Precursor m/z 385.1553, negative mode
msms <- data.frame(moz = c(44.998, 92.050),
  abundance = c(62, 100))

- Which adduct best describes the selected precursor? [M+HCOO]-
- Which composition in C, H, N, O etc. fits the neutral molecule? C15H24N4O3S
- Neutral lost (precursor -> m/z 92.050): C10H19N3O5S
- IHD? 6
- Groups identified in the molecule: sulfonamide; urea; benzene ring; piperidine
- Structure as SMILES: C1CN(S(=O)(=O)N(C)C)CCC1CNC(=O)Nc1ccccc1
- MS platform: Orbitrap ID-X
- Energy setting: NCE 60%
